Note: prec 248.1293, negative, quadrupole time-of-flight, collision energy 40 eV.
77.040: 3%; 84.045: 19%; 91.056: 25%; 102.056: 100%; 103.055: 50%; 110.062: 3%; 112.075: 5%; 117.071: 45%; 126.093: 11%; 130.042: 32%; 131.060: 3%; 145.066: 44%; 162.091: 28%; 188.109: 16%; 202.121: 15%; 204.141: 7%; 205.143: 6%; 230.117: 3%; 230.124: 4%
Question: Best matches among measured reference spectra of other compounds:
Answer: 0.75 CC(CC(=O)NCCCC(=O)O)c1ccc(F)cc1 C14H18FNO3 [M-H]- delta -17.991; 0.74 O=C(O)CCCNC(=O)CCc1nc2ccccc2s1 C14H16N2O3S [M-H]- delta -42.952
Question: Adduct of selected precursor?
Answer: [M-H]-
Question: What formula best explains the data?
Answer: C14H19NO3
Question: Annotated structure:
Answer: CC(Cc1ccccc1)C(=O)NCCCC(=O)O
Question: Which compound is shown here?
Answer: 4-(2-benzylpropanamido)butanoic acid
